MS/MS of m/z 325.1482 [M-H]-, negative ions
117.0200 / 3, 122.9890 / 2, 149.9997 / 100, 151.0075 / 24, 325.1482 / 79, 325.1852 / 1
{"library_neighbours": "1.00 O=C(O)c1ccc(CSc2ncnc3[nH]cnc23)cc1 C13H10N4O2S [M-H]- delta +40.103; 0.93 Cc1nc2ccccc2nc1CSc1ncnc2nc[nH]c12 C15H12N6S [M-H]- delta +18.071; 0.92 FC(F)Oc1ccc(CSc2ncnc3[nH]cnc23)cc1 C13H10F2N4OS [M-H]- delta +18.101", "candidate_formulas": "C10H26N6O2S2 (-1.2 ppm), C20H23ClN2 (+1.5 ppm), C10H21ClF2N8 (+2.8 ppm), C18H22N4S (-3.2 ppm), C13H25F2N2O3P (-4.9 ppm); 21 CHNOPSFCl formulas within 5 ppm", "formula": "C18H22N4S", "fragments": "151.0075 C5H3N4S-; 149.9997 C5H2N4S-", "groups": "thioether; benzene ring; imidazole; pyrimidine", "smiles": "Cc1cc(C(C)(C)C)cc(C)c1CSc1ncnc2nc[nH]c12", "instrument": "Orbitrap ID-X", "collision_energy": "merged NCE 20/45/60"}
